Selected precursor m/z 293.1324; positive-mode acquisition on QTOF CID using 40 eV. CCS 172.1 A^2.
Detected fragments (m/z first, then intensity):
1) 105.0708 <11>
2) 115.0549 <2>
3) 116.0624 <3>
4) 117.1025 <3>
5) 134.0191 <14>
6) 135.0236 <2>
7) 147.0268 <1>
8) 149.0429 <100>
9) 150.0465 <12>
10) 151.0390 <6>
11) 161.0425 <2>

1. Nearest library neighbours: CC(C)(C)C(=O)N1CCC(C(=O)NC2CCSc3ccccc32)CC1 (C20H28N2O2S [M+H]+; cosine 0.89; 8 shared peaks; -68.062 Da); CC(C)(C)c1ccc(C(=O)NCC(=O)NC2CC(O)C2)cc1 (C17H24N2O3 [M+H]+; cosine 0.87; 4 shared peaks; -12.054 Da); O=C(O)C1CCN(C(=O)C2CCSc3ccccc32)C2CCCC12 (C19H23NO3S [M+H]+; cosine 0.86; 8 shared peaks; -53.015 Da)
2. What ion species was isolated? [M+H]+
3. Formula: C15H20N2O2S
4. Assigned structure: c1(C)ccc2c(c1)SC(C(=O)NCC(=O)NC(C)C)C2
